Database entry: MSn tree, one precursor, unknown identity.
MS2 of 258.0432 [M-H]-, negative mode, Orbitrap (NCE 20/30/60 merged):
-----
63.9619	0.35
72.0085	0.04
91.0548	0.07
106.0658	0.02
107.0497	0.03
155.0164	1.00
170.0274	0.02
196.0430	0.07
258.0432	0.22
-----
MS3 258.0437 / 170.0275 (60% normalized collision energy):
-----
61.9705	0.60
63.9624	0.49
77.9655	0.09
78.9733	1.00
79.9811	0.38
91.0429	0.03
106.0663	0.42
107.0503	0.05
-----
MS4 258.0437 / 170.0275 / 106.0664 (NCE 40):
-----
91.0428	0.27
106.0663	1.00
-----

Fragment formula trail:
C10H12NO5S-, minus C3H4O3 gives C7H8NO2S-
Top-ranked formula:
C10H13NO5S
Annotated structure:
Cc1cccc(S(=O)(=O)NC(CO)C(=O)O)c1
